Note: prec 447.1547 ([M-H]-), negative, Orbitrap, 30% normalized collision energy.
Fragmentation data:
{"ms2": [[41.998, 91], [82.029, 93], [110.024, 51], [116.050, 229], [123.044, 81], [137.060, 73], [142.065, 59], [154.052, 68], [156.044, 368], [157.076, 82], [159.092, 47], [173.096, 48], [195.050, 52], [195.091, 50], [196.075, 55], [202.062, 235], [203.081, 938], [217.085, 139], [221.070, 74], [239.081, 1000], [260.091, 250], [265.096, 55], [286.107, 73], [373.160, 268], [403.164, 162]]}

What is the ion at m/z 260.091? C14H14NO4-
Elemental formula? C25H24N2O6
Functional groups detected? carboxylic acid; amide; methoxy; benzene ring; indole
Common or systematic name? EiM07-29535
Structural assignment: COc1cc(C)cc2oc(=O)c(CC(=O)NC(Cc3c[nH]c4ccccc34)C(=O)O)c(C)c12
